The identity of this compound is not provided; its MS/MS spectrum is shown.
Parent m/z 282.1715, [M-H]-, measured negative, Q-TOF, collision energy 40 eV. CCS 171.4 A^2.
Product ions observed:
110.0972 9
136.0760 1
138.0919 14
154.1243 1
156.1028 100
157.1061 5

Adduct [M-H]- -> M = 282.1715 + 1.0073 = 283.1788 Da
Considering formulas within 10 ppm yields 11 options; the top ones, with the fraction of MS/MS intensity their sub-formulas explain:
C8H25N7O2S -0.9 ppm, 87%
C15H25NO4 +1.5 ppm, 97%
C13H22FN5O -7.3 ppm, 97%
Coverage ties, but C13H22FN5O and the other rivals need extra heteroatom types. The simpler C15H25NO4 is right (+1.5 ppm; RDBE 4).
Peak-by-peak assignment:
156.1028 C8H14NO2-, loss of C7H10O2
138.0919 C8H12NO-, loss of C7H12O3
110.0972 C7H12N-, loss of C8H12O4
Substructures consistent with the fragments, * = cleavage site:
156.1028 *N1CCCCC1CCC(=O)O
110.0972 *CCC1CCCCN1*
Compound: O=C(O)CCC1CCCCN1C(=O)CC1CCCCO1; Formula: C15H25NO4
